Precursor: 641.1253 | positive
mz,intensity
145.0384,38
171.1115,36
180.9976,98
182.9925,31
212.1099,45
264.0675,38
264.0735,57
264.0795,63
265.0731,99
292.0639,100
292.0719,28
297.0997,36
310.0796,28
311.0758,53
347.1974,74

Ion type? [2M+Na]+. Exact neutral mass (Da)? 309.0671. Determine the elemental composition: C14H15NO5S. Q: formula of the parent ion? C28H30N2NaO10S2+. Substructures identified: carboxylic acid, sulfonamide, benzene ring, pyrrolidine, furan. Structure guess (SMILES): CC1CN(S(=O)(=O)c2cccc3ccoc23)CC1C(=O)O. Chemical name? rac-(3R,4R)-1-(1-benzofuran-7-sulfonyl)-4-methylpyrrolidine-3-carboxylic acid. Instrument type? Bruker timsTOF Pro 2. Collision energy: 60 eV. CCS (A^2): 237.2.
